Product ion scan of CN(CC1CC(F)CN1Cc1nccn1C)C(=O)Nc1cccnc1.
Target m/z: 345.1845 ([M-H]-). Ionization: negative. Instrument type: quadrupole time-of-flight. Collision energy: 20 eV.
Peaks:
325.179=100.0(C17H21N6O-) 345.186=64.0(C17H22FN6O-) 93.046=32.8(C5H5N2-) 150.067=13.9(C7H8N3O-)
